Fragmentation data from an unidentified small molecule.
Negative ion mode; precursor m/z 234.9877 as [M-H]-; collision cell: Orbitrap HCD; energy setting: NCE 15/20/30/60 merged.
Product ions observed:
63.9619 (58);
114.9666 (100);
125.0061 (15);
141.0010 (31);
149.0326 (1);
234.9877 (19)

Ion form [M-H]-; neutral M computed as 234.9877 + 1.0073 = 235.9950.
5 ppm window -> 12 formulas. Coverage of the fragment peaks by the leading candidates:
C4H11ClFN2O2PS -0.7 ppm, 77%
C8H6F2O4S -2.2 ppm, 99%
C11H5FO3S +2.7 ppm, 77%
Since C8H6F2O4S explains more fragment intensity than any rival, it was chosen (-2.2 ppm, RDBE 5).
Identify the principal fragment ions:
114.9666 CHF2O2S-, loss of C7H4O2
63.9619 O2S-, loss of C8H5F2O2
Q: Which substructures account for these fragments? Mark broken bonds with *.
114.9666 *S(=O)(=O)C(F)F
The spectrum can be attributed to 3-difluoromethanesulfonylbenzoic acid, C8H6F2O4S, O=C(O)c1cccc(S(=O)(=O)C(F)F)c1.
